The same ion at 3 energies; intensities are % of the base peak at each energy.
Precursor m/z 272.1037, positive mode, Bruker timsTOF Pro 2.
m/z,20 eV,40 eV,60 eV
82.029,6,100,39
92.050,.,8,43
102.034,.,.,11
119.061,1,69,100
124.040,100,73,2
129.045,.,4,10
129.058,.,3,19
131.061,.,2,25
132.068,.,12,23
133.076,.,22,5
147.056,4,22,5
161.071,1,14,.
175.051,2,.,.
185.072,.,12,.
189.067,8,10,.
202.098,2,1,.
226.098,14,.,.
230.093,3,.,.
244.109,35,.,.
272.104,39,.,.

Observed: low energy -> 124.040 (C6H6NO2+) base peak; high energy -> 119.061 (C7H7N2+) base peak.
1. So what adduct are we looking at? [M+H]+
2. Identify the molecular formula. C14H13N3O3
3. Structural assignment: c12ccccc1NC(=O)CN2C(=O)c1c(C)noc1C
